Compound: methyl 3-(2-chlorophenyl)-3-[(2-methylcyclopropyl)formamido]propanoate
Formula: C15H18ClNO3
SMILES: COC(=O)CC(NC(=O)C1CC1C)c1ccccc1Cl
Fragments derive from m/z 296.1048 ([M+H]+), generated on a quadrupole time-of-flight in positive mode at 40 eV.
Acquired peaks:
Abundant, > 30 %: 83.0492; 155.0265 | Less abundant, 5–30 %: 91.0541; 100.0757; 105.0334; 137.0162; 140.0265; 165.0103
CCS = 166.0
